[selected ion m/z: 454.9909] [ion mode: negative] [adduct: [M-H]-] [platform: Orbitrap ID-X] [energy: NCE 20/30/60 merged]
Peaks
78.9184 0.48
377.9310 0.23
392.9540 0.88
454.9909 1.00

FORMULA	C17H15BrClFN4O3
SMILES	c1cc(Br)cc(Cl)c1Nc1c(C(=O)NOCCO)cc2c(ncn2C)c1F
NAME	Selumetinib
